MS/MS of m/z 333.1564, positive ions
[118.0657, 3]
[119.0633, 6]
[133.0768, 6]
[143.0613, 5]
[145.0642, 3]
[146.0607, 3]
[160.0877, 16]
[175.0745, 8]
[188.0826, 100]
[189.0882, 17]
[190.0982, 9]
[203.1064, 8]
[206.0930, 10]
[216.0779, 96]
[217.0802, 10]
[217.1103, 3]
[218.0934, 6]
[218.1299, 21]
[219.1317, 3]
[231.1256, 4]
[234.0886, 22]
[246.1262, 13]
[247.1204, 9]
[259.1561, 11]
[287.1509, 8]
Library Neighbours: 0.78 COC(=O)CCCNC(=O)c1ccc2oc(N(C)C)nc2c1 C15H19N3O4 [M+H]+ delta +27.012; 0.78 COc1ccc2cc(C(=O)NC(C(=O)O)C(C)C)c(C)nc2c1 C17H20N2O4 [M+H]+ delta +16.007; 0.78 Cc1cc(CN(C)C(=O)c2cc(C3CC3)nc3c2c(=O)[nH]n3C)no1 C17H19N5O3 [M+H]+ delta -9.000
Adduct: [M+H]+
Neutral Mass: 332.1485
Formula: C16H20N4O4
Fragments: 216.0779 C11H10N3O2+; 188.0826 C10H10N3O+; 160.0877 C9H10N3+
Rdbe: 9
Smiles: CCC(C(=O)O)N(C)C(=O)c1cc(C2CC2)nc2c1c(=O)[nH]n2C
Instrument: Bruker timsTOF Pro 2
Collision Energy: 40 eV
Ccs: 179.5
